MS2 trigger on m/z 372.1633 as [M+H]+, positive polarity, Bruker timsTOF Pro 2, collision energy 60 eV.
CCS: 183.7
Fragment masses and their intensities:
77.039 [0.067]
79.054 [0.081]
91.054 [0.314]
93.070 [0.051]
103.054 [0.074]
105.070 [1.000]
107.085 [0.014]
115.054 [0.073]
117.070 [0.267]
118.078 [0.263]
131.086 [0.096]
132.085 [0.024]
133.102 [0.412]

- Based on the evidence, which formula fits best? C21H25NO3S
- Exam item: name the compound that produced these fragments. 2-{[4-(propan-2-yl)phenyl]methanesulfonyl}-1-(1,2,3,4-tetrahydroisoquinolin-2-yl)ethan-1-one
- SMILES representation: CC(C)c1ccc(CS(=O)(=O)CC(=O)N2CCc3ccccc3C2)cc1
